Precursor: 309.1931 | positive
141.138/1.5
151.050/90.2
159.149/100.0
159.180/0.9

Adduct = [M+H]+
Formula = C15H24N4O3
Smiles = CCC(O)CN1CCN(C(=O)Nc2cccc(OC)n2)CC1
Instrument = Orbitrap ID-X
Collision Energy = NCE 20
